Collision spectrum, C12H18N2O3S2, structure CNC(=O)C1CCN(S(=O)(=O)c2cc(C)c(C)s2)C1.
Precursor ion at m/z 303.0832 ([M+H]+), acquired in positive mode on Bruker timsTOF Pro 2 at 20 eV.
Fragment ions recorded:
191.049:100 [C6H11N2O3S+]  192.085:26
239.122:15  303.084:12 [C12H19N2O3S2+]
272.041:11 [C11H14NO3S2+]  111.093:11 [C6H11N2+]
174.989:9 [C6H7O2S2+]  111.027:2 [C6H7S+]
